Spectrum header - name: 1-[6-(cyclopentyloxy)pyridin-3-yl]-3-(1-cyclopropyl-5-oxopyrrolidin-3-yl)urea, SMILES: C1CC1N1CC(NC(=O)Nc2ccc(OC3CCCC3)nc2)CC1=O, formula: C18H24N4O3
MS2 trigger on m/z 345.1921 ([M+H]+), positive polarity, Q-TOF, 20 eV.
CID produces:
345.193 8 C18H25N4O3+
277.130 100 C13H17N4O3+
167.082 3 C8H11N2O2+
154.062 33 C6H8N3O2+
141.103 6 C7H13N2O+
137.035 4 C6H5N2O2+
124.076 94 C7H10NO+
96.081 6 C6H10N+
Ion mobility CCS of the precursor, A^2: 193.0
